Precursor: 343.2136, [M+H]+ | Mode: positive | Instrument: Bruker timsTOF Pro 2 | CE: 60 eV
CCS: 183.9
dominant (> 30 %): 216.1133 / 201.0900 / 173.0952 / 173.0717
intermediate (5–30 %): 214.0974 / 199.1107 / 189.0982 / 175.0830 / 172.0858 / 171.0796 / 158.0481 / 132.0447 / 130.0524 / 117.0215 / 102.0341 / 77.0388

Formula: C19H26N4O2
Smiles: COc1ccc2nc(N3CCN(C4CCOCC4)CC3)c(C)nc2c1
